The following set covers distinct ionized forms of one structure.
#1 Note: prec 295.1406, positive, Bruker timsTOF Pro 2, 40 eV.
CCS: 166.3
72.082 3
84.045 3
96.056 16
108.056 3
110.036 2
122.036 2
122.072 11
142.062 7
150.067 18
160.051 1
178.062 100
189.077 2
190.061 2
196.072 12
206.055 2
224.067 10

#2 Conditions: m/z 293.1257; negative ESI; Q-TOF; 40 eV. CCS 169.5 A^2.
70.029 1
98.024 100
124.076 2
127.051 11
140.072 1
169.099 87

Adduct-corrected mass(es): 294.1333 from 295.1406 as [M+H]+; 294.1330 from 293.1257 as [M-H]-.
1. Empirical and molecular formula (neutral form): C13H18N4O4
2. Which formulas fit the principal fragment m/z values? from the [M-H]- precursor, 169.099 C8H13N2O2-, 127.051 C5H7N2O2-, 98.024 C4H4NO2-
3. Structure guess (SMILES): C(C)(C)N1CC(C(=O)Nc2ccn(CC(=O)O)n2)CC1=O
4. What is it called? 2-{3-[5-oxo-1-(propan-2-yl)pyrrolidine-3-amido]-1H-pyrazol-1-yl}acetic acid
